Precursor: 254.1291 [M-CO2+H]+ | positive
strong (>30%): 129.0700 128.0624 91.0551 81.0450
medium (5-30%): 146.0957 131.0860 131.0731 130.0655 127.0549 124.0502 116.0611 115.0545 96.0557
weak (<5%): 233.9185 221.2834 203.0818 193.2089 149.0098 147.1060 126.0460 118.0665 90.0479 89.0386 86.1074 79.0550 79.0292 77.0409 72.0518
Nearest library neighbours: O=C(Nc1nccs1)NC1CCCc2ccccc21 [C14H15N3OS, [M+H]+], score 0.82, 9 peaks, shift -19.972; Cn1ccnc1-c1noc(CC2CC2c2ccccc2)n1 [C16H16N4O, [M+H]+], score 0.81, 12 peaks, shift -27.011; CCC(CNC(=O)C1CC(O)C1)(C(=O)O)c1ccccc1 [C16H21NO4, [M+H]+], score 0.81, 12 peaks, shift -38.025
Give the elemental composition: C16H15N3O3
Key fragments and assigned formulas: 129.0700 C10H9+, 128.0624 C10H8+, 116.0611 C9H8+, 91.0551 C7H7+, 81.0450 C4H5N2+
What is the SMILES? O=C(O)c1nccnc1C(=O)NC1CCCc2ccccc21
MS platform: Bruker timsTOF Pro 2
CE: 60 eV
Collision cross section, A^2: 170.0
